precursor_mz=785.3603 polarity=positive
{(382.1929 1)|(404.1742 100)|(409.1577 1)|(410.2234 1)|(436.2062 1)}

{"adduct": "[2M+Na]+", "formula": "C22H24FN3O2", "fragments": "404.1742 C22H24FN3NaO2+", "instrument": "Bruker timsTOF Pro 2", "collision_energy": "stepped 20/40/60 eV", "ccs": "278.7"}
